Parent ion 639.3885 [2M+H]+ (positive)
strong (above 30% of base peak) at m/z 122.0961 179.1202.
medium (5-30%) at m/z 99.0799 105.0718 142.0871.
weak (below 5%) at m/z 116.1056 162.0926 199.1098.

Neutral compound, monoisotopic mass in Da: 319.1896. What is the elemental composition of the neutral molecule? C17H25N3O3. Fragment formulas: 179.1202 C10H15N2O+, 142.0871 C7H12NO2+, 122.0961 C8H12N+, 105.0718 C8H9+, 99.0799 C6H11O+. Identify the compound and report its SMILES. CC(NC(=O)NCC(=O)NCCc1ccccc1)C1CCCO1. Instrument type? Bruker timsTOF Pro 2. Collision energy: 60 eV. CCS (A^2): 249.5.
